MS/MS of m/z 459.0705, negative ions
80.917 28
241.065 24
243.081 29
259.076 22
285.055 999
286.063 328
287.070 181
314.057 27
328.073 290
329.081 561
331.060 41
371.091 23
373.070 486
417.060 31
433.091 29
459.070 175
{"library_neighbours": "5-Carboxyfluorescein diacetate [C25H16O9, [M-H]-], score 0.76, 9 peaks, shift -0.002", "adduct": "[M-H]-", "formula": "C25H16O9", "class": "Benzopyrans / 1-benzopyrans", "smiles": "CC(=O)Oc1ccc2c(c1)Oc1cc(OC(C)=O)ccc1C21OC(=O)c2ccc(C(=O)O)cc21", "name": "6-Carboxyfluorescein diacetate", "instrument": "Orbitrap ID-X, MSn scans merged into one pseudo-MS2", "collision_energy": "NCE 20/30/40/60 merged"}
